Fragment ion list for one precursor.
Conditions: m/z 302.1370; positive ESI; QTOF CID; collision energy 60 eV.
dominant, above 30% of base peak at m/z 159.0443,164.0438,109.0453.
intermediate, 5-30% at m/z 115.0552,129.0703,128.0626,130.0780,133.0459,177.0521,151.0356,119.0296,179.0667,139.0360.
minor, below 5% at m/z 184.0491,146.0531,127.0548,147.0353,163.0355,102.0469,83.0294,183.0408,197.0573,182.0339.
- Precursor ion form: [M+H]+
- Monoisotopic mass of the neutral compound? 301.1290
- Precursor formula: C15H19F3NO2+
- What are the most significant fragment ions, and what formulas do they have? 164.0438 C10H6F2+; 129.0703 C10H9+; 109.0453 C7H6F+
- What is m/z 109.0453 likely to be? C7H6F+
- Which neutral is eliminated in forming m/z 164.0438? C5H13FNO2
- Elemental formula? C15H18F3NO2
- How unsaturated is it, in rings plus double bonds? 6
- Identify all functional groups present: amide, methoxy, benzene ring, trifluoromethyl
- Structure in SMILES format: C(NC(=O)C(C)OC)(c1cccc(C(F)(F)F)c1)C1CC1
